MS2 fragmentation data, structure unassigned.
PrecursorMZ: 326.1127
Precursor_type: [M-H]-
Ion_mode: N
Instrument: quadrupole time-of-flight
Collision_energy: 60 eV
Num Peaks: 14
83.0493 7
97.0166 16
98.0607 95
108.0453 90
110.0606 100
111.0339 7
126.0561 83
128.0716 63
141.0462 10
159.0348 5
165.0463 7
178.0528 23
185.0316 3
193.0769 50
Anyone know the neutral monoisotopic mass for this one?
327.1195
Which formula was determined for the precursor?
C15H15F3N3O2-
Which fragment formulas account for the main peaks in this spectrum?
128.0716 C6H10NO2-; 126.0561 C6H8NO2-; 110.0606 C6H8NO-; 108.0453 C6H6NO-; 98.0607 C5H8NO-
m/z 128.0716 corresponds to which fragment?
C6H10NO2-
Neutral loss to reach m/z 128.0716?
C9H5F3N2
Top-ranked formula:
C15H16F3N3O2
What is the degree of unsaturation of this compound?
8
What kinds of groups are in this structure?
amide, aniline nitrogen, nitrile, benzene ring, trifluoromethyl
Structure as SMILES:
N#Cc1ccc(C(F)(F)F)c(NCC2(C(N)=O)CCOCC2)c1
